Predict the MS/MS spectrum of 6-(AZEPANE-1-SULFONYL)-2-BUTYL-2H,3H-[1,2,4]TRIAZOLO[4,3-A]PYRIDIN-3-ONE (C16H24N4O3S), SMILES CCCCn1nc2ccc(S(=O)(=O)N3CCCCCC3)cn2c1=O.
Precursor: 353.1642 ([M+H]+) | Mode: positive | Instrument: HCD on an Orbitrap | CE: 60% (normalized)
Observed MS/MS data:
44.049 6 C2H6N+
55.054 7 C4H7+
56.049 4 C3H6N+
57.057 6 C3H7N+
70.065 12 C4H8N+
93.044 9
94.052 4
98.096 100 C6H12N+
136.050 22 C6H6N3O+
152.045 38
190.134 9
208.108 6
